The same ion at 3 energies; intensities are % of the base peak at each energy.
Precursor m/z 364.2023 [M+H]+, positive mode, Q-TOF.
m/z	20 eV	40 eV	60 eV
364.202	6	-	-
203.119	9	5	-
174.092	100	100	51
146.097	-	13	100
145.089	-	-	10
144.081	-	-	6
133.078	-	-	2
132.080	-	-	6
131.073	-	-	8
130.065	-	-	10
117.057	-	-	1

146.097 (C10H12N+) becomes the base peak at high energy, while 174.092 (C11H12NO+) holds that role at low energy.
What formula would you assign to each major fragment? 174.092 C11H12NO+, 146.097 C10H12N+, 145.089 C10H11N+. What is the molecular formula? C22H25N3O2. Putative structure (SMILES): CN1C(=O)CCc2cc(CNc3cccc(N4CCCCC4=O)c3)ccc21.
